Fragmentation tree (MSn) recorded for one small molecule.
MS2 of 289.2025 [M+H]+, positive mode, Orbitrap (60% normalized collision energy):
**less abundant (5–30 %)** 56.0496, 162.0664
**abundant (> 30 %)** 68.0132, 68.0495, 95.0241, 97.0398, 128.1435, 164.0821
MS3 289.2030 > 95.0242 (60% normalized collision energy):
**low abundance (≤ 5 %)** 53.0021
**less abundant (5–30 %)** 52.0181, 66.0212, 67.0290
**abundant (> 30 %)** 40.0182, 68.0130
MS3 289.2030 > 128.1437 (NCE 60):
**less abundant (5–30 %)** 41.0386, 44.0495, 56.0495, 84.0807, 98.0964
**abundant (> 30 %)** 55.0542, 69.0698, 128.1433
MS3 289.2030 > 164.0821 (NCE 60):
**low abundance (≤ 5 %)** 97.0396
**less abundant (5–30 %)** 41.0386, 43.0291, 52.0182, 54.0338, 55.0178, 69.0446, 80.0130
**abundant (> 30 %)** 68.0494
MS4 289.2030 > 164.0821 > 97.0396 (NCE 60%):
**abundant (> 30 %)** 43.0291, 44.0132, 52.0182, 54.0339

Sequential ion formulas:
C16H25N4O+ -(C8H7N3O)-> C8H18N+
C16H25N4O+ -(C8H15N)-> C8H10N3O+
Formula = C16H24N4O
Smiles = CCC1(C)CCN(C(=O)c2cnc(C3CC3)nc2N)CC1
